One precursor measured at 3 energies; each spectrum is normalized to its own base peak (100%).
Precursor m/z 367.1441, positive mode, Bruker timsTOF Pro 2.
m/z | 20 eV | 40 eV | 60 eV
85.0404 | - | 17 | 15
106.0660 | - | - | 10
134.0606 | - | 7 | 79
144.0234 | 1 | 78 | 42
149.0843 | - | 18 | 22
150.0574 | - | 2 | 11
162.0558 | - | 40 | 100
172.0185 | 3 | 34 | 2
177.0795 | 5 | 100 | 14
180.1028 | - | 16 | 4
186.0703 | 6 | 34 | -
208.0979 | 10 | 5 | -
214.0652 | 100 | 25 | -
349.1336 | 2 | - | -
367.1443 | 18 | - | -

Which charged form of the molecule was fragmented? [M+H]+. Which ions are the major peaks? 186.0703 C7H12N3OS+, 180.1028 C10H14NO2+, 162.0558 C9H8NO2+, 144.0234 C4H6N3OS+, 134.0606 C8H8NO+. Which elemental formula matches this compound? C16H22N4O4S. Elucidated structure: CCCn1c(O)nnc1SC(C)C(=O)Nc1ccc(OC)c(OC)c1.
